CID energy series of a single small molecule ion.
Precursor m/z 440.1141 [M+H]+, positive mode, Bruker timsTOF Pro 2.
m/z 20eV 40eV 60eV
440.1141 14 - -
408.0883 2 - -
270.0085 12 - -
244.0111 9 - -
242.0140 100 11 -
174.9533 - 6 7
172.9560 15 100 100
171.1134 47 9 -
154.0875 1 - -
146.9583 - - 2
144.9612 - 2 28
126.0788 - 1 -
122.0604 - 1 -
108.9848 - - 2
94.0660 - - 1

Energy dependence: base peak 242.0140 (C11H10Cl2NO+) at low CE -> 172.9560 (C7H3Cl2O+) at high CE.
- Fragment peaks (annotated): 242.0140 C11H10Cl2NO+; 172.9560 C7H3Cl2O+; 171.1134 C8H15N2O2+; 144.9612 C6H3Cl2+
- Formula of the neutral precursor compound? C20H23Cl2N3O4
- Best-matching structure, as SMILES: C(OC)C1(c2noc(C3CCCN3C(=O)c3cc(Cl)cc(Cl)c3)n2)CCOCC1
